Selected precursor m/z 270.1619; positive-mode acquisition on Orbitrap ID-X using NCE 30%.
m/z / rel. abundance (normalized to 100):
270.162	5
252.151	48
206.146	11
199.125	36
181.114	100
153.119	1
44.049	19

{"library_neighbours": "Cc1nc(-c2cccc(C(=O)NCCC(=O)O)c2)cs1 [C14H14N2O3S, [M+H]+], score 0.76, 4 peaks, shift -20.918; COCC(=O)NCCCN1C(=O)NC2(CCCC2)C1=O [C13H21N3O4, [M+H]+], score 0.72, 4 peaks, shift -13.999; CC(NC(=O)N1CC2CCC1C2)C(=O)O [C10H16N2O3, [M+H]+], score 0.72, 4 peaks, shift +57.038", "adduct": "[M+H-H2O]+", "formula": "C11H22BN3O5", "fragments": "252.151 C11H19BN3O3+; 199.125 C8H16BN2O3+; 181.114 C8H14BN2O2+", "smiles": "C1(N)(C(=O)O)CN(C(=O)C(C)N)CC1CCCB(O)O", "name": "Numidargistat"}
